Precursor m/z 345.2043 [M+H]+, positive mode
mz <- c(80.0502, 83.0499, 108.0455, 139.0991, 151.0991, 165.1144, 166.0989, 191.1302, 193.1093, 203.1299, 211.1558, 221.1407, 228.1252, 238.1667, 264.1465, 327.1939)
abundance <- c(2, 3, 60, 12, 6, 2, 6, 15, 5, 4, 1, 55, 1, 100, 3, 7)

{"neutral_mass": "344.1961", "formula": "C17H24N6O2", "fragments": "238.1667 C11H20N5O+, 221.1407 C11H17N4O+, 191.1302 C10H15N4+, 139.0991 C6H11N4+, 108.0455 C6H6NO+", "smiles": "Cc1c[nH]cc1C(=O)NC1CCOCC1Nc1cc(N(C)C)ncn1", "instrument": "Bruker timsTOF Pro 2", "collision_energy": "40 eV", "ccs": "184.5"}
